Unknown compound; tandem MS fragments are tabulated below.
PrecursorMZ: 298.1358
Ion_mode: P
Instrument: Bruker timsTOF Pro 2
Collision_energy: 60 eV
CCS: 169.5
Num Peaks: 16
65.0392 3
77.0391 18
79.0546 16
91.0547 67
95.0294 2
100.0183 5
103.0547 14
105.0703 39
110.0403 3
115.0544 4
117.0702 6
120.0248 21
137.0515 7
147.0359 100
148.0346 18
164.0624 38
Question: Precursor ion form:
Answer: [M+H]+
Question: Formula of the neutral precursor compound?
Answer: C17H16FN3O
Question: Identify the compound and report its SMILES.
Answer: OCCC(Nc1ncnc2ccc(F)cc12)c1ccccc1
Question: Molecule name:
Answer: (3R)-3-[(6-fluoroquinazolin-4-yl)amino]-3-phenylpropan-1-ol
